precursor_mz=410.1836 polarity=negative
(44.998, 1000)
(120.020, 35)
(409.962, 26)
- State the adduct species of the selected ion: [M+HCOO]-
- Molecular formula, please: C20H23N5O2
- Which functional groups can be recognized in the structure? nitrile, urea, benzene ring, piperidine
- Structural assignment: c1cnc(C#N)c(OC2CCCN(C(=O)NCCCc3ccccc3)C2)n1
- MS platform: Orbitrap ID-X
- CE: 15% (normalized)
